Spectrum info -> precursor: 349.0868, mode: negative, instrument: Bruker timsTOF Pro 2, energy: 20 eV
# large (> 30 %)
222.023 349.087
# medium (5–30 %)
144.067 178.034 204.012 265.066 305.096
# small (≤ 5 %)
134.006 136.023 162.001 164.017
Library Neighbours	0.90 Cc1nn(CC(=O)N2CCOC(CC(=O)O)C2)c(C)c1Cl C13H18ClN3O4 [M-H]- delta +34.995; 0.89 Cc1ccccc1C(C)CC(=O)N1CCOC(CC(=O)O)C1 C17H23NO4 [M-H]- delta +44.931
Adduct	[M-H]-
Formula	C16H18N2O5S
Fragments	305.096 C15H17N2O3S-; 265.066 C12H13N2O3S-; 204.012 C10H6NO2S-; 178.034 C9H8NOS-; 164.017 C8H6NOS-; 144.067 C6H10NO3-; 136.023 C7H6NS-; 134.006 C7H4NS-
Smiles	S1CC(=O)N(CC(=O)N2CCOC(CC(=O)O)C2)c2ccccc21
Name	2-{4-[2-(3-oxo-3,4-dihydro-2H-1,4-benzothiazin-4-yl)acetyl]morpholin-2-yl}acetic acid
